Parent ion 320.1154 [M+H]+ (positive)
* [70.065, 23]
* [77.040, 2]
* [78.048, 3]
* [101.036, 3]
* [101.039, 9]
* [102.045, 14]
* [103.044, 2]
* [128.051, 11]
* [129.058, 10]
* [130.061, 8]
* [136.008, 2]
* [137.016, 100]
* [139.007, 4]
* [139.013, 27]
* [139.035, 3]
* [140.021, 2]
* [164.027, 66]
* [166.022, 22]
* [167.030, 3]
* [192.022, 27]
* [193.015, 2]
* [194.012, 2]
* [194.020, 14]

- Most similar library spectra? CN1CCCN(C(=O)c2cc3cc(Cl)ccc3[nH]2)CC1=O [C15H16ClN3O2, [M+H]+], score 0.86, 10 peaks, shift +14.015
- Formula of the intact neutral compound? C16H18ClN3O2
- Top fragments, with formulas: 192.022 C10H7ClNO+, 164.027 C9H7ClN+, 129.058 C9H7N+, 128.051 C9H6N+, 70.065 C4H8N+
- Which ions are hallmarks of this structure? 77.040 = phenyl; 70.065 = pyrrolinium (proline/pyrrolidine immonium)
- What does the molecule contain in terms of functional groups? amide, benzene ring, indole, pyrrolidine, aryl chloride
- 2D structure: CNC(=O)C1CCCN1C(=O)c1[nH]c2ccc(C)cc2c1Cl
- Instrument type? Bruker timsTOF Pro 2
- Which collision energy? 60 eV
- Collision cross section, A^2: 173.2
